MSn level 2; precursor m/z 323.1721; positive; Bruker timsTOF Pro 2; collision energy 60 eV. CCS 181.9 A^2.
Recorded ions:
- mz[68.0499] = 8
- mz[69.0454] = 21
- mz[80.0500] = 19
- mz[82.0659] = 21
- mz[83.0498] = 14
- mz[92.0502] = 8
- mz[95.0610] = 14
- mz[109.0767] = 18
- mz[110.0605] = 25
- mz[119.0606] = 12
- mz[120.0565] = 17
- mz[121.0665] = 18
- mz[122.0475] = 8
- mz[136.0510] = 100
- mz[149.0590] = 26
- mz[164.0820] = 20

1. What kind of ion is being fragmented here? [M+H]+
2. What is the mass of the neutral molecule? 322.1641
3. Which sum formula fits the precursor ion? C15H23N4O4+
4. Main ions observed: 136.0510 C6H6N3O+; 110.0605 C6H8NO+; 69.0454 C3H5N2+
5. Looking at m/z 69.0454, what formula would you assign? C3H5N2+
6. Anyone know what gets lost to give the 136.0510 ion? C9H17NO3
7. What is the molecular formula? C15H22N4O4
8. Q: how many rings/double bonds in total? 7
9. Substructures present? carboxylic acid; methoxy; urea; pyrrolidine; pyrazole
10. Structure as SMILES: COCC1(C(=O)O)CCN(C(=O)Nc2cn(C)nc2C2CC2)C1
11. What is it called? 1-[(3-cyclopropyl-1-methyl-1H-pyrazol-4-yl)carbamoyl]-3-(methoxymethyl)pyrrolidine-3-carboxylic acid
